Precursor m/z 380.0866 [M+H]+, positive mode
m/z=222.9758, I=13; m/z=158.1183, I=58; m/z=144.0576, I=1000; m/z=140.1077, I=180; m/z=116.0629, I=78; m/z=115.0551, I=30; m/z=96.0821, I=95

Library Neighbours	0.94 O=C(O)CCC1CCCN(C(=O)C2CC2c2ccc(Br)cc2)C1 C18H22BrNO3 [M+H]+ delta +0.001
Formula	C18H22BrNO3
Fragments	158.1183 C8H16NO2+; 144.0576 C10H8O+; 140.1077 C8H14NO+; 116.0629 C9H8+; 115.0551 C9H7+; 96.0821 C6H10N+
Rdbe	8
Smiles	O=C(O)CCC1CCCN(C(=O)C2CC2c2cccc(Br)c2)C1
Name	3-{1-[2-(3-bromophenyl)cyclopropanecarbonyl]piperidin-3-yl}propanoic acid
Instrument	Bruker timsTOF Pro 2
Collision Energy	40 eV
Ccs	184.6
